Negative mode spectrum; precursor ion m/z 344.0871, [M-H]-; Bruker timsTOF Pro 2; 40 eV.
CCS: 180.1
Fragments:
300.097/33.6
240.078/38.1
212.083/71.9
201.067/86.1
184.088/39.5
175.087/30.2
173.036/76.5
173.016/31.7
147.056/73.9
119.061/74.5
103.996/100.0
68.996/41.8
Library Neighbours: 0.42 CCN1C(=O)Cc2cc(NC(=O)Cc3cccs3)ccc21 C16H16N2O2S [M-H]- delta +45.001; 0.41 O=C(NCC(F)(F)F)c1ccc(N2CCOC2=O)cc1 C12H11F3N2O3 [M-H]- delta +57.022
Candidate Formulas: C14H14F3N3O4 (+2.1 ppm), C13H17F5NO2P (+7.7 ppm), C19H14F3NO2 (-9.5 ppm); 84 CHNOPSFCl formulas within 10 ppm
Formula: C14H14F3N3O4
Fragments: 201.067 C11H9N2O2-, 173.036 C9H5N2O2-, 147.056 C8H7N2O-, 119.061 C7H7N2-, 103.996 C3F2NO-
Groups: carboxylic acid; amide; pyridine; pyrrolidine; trifluoromethyl
Smiles: O=C(O)c1ccc(C(=O)N2CCCC2C(=O)NCC(F)(F)F)nc1
